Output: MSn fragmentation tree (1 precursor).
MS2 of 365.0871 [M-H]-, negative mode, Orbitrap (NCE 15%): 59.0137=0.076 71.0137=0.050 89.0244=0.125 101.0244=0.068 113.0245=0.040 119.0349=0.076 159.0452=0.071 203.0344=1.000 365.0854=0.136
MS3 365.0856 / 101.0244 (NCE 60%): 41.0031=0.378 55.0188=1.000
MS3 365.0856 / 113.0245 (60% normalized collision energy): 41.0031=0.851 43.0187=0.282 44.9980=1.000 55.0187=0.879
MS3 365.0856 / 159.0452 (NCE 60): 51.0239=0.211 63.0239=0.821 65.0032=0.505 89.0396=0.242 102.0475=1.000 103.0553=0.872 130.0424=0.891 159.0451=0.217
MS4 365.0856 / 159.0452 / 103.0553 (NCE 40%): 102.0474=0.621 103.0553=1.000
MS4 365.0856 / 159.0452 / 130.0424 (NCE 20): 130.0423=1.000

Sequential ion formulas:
C17H17O9-, minus C13H12O6 gives C4H5O3-
C17H17O9-, minus C12H12O6 gives C5H5O3-
C17H17O9-, minus C7H10O7 gives C10H7O2-, minus C2O2 gives C8H7-
C17H17O9-, minus C7H10O7 gives C10H7O2-, minus CHO gives C9H6O-
FORMULA: C17H18O9
SMILES: O=C(O)C=Cc1ccc2occc2c1OC1OC(CO)C(O)C(O)C1O
